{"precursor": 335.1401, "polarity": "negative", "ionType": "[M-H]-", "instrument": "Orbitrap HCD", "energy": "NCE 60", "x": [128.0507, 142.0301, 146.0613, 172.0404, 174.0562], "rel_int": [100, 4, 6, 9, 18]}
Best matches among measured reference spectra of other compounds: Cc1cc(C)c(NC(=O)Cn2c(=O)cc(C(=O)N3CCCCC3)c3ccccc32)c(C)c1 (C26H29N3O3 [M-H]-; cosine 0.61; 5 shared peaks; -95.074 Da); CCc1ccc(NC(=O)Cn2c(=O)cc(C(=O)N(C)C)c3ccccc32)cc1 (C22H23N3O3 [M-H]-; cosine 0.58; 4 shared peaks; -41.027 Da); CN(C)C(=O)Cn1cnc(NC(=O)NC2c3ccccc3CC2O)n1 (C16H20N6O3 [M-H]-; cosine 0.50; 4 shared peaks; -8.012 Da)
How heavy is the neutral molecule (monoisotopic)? 336.1474
Best-fit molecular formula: C20H20N2O3
Deduced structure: COC(=O)c1cn(CC(=O)Nc2cccc(C)c2C)c2ccccc12
Assigned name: methyl1-[2-(2,3-dimethylanilino)-2-oxoethyl]-1H-indole-3-carboxylate
